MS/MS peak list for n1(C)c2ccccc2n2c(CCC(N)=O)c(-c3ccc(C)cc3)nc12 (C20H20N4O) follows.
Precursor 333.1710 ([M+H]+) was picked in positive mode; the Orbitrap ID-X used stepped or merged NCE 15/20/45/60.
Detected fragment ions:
258.1028:0.119[C17H12N3+]  259.1107:0.139  260.1185:0.025[C17H14N3+]  274.1343:1.000[C18H16N3+]  333.1709:0.832[C20H21N4O+]
